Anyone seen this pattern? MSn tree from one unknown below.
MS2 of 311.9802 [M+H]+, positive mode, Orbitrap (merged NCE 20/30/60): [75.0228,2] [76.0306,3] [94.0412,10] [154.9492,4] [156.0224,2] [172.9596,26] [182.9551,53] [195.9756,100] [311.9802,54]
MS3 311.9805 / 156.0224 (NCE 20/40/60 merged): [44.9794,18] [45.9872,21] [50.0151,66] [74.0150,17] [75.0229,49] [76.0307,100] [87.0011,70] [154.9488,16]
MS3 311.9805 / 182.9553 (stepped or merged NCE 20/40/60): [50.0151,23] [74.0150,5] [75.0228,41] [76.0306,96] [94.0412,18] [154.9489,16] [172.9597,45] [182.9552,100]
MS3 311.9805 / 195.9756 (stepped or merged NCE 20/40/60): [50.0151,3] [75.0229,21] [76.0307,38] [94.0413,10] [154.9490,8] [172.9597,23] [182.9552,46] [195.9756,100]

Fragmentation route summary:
C11H11BrN3OS+, minus C6H5Br gives C5H6N3OS+
C11H11BrN3OS+, minus C3H4N2OS gives C8H7BrN+
- Neutral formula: C11H10BrN3OS
- Structure, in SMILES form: CC(=NNC1=NC(=O)CS1)c1ccc(Br)cc1
